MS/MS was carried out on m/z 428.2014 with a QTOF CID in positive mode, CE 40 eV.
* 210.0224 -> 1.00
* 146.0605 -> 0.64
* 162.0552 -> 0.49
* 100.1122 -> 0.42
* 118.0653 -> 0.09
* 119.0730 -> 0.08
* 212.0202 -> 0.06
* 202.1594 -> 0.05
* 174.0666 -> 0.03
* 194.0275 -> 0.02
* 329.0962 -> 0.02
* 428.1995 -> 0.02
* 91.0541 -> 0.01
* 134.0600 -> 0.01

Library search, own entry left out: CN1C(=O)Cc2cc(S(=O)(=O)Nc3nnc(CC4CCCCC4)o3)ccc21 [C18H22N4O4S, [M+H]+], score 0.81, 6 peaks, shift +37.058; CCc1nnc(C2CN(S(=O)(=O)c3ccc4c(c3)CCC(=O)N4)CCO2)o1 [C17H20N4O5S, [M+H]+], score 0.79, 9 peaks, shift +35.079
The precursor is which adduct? [M+H]+
So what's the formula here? C23H29N3O3S
Q: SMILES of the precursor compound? CC1CCN(C(CNS(=O)(=O)c2ccc3c(c2)CCC(=O)N3)c2ccccc2)CC1
